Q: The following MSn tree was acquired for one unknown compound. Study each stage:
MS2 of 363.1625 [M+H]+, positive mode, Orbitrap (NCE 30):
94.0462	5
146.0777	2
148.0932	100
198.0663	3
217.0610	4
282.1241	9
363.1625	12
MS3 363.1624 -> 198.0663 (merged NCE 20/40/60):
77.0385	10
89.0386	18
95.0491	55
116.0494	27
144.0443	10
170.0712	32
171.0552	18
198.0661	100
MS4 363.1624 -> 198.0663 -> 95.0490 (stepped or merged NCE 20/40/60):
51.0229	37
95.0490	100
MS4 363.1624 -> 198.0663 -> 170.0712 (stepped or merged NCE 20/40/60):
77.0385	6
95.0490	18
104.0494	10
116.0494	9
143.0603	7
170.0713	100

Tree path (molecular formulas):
C18H21F2N4O2+ -(C7H13F2NO)-> C11H8N3O+ -(C5HN3)-> C6H7O+
C18H21F2N4O2+ -(C7H13F2NO)-> C11H8N3O+ -(CO)-> C10H8N3+
formula: C18H20F2N4O2
smiles: O=C(NC1CCN(CC(F)F)CC1)c1cnc(Oc2ccccc2)cn1
